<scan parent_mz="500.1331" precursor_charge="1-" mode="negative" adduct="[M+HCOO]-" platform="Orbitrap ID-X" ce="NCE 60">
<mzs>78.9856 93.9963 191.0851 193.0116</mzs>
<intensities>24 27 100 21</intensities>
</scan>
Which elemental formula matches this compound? C20H26FN3O4S2. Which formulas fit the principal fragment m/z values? 191.0851 C7H15N2O2S-; 93.9963 CH4NO2S-; 78.9856 CH3O2S-. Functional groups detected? amide; lactam; sulfonamide; thioether; benzene ring; piperidine; aryl fluoride. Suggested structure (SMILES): CS(=O)(=O)NCC1CCCCN1C(=O)C1CSC2(c3ccc(F)cc3)CCC(=O)N12.
